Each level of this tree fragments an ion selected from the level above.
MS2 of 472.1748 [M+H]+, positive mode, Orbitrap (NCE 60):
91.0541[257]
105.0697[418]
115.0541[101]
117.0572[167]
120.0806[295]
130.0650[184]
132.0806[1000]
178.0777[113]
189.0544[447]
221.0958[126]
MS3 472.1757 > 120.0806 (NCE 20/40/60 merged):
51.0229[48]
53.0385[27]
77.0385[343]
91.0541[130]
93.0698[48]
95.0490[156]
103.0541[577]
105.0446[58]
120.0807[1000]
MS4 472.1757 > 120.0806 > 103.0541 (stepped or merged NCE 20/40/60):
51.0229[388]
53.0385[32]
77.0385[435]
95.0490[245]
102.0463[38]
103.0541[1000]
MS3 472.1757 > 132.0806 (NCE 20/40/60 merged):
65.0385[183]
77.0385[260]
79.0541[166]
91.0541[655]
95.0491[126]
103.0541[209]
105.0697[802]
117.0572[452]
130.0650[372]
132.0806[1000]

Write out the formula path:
C28H26NO6+ -(C20H16O6)-> C8H10N+ -(H3N)-> C8H7+
C28H26NO6+ -(C19H16O6)-> C9H10N+
formula: C28H25NO6
smiles: Cc1c(Cc2ccccc2)c(=O)oc2cc(OCC(=O)NC(Cc3ccccc3)C(=O)O)ccc12
